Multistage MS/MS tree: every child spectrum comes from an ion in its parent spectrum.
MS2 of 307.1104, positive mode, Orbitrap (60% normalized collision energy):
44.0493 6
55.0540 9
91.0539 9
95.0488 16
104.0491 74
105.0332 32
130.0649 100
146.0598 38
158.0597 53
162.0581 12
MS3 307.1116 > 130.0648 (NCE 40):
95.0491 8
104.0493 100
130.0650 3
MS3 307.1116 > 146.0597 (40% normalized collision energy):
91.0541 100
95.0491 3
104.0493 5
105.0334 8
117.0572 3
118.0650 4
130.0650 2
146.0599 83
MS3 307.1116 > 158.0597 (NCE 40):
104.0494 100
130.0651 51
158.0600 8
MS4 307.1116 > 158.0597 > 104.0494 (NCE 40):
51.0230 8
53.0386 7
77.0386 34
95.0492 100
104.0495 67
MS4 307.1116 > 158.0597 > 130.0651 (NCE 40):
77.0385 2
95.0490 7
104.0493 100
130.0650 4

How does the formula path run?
C15H19N2O3S+ -(C6H11NO3S)-> C9H8N+
C15H19N2O3S+ -(C6H11NO2S)-> C9H8NO+
C15H19N2O3S+ -(C5H11NO2S)-> C10H8NO+ -(C3H2O)-> C7H6N+
C15H19N2O3S+ -(C5H11NO2S)-> C10H8NO+ -(CO)-> C9H8N+
- Adduct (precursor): [M+H]+
- What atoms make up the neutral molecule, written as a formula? C15H18N2O3S
- SMILES: CN(Cc1cnc(-c2ccccc2)o1)C1CCS(=O)(=O)C1
